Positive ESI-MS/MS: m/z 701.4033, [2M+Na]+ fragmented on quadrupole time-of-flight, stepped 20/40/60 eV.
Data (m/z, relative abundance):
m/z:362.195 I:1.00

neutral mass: 339.2059
formula: C19H25N5O
precursor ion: C38H50N10NaO2+
fragments: 362.195 C19H25N5NaO+
